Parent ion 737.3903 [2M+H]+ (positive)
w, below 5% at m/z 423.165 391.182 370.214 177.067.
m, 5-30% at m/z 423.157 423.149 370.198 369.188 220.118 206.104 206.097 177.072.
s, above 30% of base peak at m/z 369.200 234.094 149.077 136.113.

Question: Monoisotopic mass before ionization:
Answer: 368.1900
Question: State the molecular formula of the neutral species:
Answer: C22H25FN2O2
Question: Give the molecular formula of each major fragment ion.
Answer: 206.104 C11H14N2O2+, 206.097 C12H13FNO+
Question: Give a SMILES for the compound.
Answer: Cc1cc(C)c(NC(=O)CNC(=O)C2(c3cccc(F)c3)CCC2)c(C)c1
Question: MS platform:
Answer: Bruker timsTOF Pro 2
Question: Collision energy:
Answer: stepped 20/40/60 eV
Question: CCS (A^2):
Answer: 264.6
